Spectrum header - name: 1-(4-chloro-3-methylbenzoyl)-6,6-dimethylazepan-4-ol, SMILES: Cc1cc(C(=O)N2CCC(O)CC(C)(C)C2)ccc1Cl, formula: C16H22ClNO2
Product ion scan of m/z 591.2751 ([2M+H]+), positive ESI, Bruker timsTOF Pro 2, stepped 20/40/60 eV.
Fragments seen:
296.1412 1.00
278.1307 0.14
249.1408 0.06
153.0106 0.31
126.1293 0.06
